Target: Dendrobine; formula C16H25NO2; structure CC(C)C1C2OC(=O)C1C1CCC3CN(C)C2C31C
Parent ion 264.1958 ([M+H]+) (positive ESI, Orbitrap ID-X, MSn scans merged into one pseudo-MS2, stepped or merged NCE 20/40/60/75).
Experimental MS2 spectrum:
264.196 (100) 218.190 (3) 176.143 (29) 175.136 (3) 146.096 (3)
132.081 (4) 128.062 (4) 122.096 (14) 115.054 (2) 108.081 (8)
107.073 (3) 106.065 (3) 105.070 (6) 91.054 (49) 77.038 (4)
70.065 (5) 65.038 (24) 63.023 (3) 51.023 (3) 44.049 (9)
